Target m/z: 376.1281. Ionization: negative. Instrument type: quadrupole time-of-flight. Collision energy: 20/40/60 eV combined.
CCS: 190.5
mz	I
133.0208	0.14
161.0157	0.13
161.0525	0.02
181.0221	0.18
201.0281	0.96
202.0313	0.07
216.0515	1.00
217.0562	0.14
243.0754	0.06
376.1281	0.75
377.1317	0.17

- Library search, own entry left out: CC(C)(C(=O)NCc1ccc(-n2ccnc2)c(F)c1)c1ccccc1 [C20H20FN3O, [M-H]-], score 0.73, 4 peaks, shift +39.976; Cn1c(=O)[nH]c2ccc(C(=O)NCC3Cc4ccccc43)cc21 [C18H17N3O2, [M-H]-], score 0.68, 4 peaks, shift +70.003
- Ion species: [M-H]-
- Candidate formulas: C19H18F3N3O2 (+0.7 ppm), C12H18F3N9S (-1.1 ppm), C15H20N7O3P (-3.0 ppm), C14H21F2N5O3S (+5.5 ppm); 101 CHNOPSFCl formulas within 10 ppm
- Which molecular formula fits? C19H18F3N3O2
- IHD? 11
- Substructures: amide; lactam; aniline nitrogen; benzene ring; trifluoromethyl
- Structure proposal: CC(=O)Nc1ccc(NC2CCN(c3ccccc3)C2=O)c(C(F)(F)F)c1
